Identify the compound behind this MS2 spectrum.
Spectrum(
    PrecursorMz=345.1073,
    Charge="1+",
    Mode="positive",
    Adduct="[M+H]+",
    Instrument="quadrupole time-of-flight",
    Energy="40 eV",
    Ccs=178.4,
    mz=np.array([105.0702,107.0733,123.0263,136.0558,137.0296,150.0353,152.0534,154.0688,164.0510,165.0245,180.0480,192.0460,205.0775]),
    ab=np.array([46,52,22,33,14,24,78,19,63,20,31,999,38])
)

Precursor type [M+H]+; M(neutral) = 345.1073 - 1.0073 = 344.1000 Da.
The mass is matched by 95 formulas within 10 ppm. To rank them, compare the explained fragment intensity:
C18H17FN2O2S +1.6 ppm, 100%
C15H18F2N2O3S -1.7 ppm, 100%
C10H13FN8O5 +2.1 ppm, 100%
C13H18ClFN6S +4.1 ppm, 100%
C10H16N8O4S -4.4 ppm, 100%
Fragments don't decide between C18H17FN2O2S and C10H13FN8O5 here. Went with C18H17FN2O2S (+1.6 ppm, RDBE 11).
Observed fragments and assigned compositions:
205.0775 C11H10FN2O+, loss of C7H8OS
192.0460 C10H7FNO2+, loss of C8H11NS
180.0480 C9H10NOS+, loss of C9H8FNO
164.0510 C9H7FNO+, loss of C9H11NOS
136.0558 C8H7FN+, loss of C10H11NO2S
107.0733 C7H9N+, loss of C11H9FNO2S
Structural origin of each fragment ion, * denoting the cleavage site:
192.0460 *C(=O)c1cc2c(cc1F)NC(=O)CC2
180.0480 *C(=O)N(C)c1cccc(SC)c1
164.0510 *c1cc2c(cc1F)NC(=O)CC2
107.0733 *c1cccc(N(*)C)c1
The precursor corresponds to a C18H17FN2O2S species with structure CSc1cccc(N(C)C(=O)c2cc3c(cc2F)NC(=O)CC3)c1.
